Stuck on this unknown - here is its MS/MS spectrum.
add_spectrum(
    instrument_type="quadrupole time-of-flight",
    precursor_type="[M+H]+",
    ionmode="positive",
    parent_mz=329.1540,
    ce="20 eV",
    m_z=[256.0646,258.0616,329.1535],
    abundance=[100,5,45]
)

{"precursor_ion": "C15H25N2O4S+", "fragments": "256.0646 C11H14NO4S+", "neutral_losses": "C4H11N (diethylamine) to 256.0646", "formula": "C15H24N2O4S", "smiles": "CCN(CC)Cc1ccc(C(=O)NCC2CCS(=O)(=O)C2)o1"}
